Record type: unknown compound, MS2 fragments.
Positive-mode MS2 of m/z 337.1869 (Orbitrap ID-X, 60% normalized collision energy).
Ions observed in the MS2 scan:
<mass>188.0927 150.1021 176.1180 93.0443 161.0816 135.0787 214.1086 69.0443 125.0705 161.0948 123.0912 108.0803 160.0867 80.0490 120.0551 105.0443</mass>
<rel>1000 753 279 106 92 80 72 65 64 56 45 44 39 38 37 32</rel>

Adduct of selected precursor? [M+H]+
Peak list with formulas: 188.0927 C9H10N5+, 176.1180 C10H14N3+, 161.0816 C8H9N4+, 150.1021 C8H12N3+, 93.0443 C5H5N2+
What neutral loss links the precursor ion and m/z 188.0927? C8H11N3
Formula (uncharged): C17H20N8
What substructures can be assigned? aniline nitrogen; piperazine; pyrazole; pyrimidine
Any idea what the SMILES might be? CCc1cnc(N2CCN(c3cc(-n4cccn4)ncn3)CC2)nc1
